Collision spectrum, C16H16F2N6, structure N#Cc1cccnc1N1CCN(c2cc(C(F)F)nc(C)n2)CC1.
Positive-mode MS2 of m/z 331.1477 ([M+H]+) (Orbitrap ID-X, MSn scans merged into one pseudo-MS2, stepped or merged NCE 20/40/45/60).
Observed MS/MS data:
(78.0337,7) C5H4N+ | (103.0289,13) C6H3N2+ | (119.0414,9) | (121.0395,17) | (125.0508,12) C6H6FN2+ | (143.0415,16) C6H5F2N2+ | (145.0565,8) C6H7F2N2+ | (146.0712,41) C8H8N3+ |
(164.0818,11) | (172.0868,87) C10H10N3+ | (186.0837,95) C8H10F2N3+ | (331.1476,100) C16H17F2N6+
